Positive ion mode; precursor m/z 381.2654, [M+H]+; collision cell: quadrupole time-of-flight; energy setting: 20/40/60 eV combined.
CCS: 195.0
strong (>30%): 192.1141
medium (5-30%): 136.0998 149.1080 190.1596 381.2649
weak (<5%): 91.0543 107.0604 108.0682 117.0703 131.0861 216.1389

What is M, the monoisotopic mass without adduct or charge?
380.2576
Which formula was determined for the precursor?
C23H33N4O+
Formula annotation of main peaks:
192.1141 C10H14N3O+; 190.1596 C13H20N+; 149.1080 C9H13N2+
Ion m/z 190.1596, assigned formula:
C13H20N+
Proposed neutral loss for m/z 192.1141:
C13H19N
What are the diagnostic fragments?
91.0543 = benzyl/tropylium
Deduce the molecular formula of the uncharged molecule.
C23H32N4O
How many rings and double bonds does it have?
10
Which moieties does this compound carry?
urea; benzene ring; pyrrolidine; imidazole
Annotation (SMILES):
c1cccc(C(CC)C2CCCN2C(=O)NCCc2cn3c(n2)CCCC3)c1
Compound:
N-(2-{5H,6H,7H,8H-imidazo[1,2-a]pyridin-2-yl}ethyl)-2-(1-phenylpropyl)pyrrolidine-1-carboxamide
